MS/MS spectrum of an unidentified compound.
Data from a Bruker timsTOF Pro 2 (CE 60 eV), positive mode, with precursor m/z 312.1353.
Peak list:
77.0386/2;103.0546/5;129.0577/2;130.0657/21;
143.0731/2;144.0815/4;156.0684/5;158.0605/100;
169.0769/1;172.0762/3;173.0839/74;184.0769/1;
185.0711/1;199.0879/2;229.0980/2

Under [M+H]+, neutral M equals 312.1353 - 1.0073 = 311.1280 Da.
Filtering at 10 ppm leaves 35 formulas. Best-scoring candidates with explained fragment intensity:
C17H17N3O3 +3.3 ppm, 100%
C12H18ClN7O +6.1 ppm, 98%
C11H18N7O2P +6.6 ppm, 100%
C10H14FN9O2 +8.3 ppm, 100%
C12H15F2N7O -8.3 ppm, 99%
Result: C17H17N3O3 (+3.3 ppm, RDBE 11). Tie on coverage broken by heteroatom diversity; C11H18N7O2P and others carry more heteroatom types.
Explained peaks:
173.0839 C11H11NO+, loss of C6H7N2O2
158.0605 C10H8NO+, loss of C7H10N2O2
156.0684 C10H8N2+, loss of C7H10NO3
144.0815 C10H10N+, loss of C7H8N2O3
130.0657 C9H8N+, loss of C8H10N2O3
So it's COc1ccc2nc(C)cc(C(=O)NCc3cc(C)on3)c2c1, which fits C17H17N3O3.
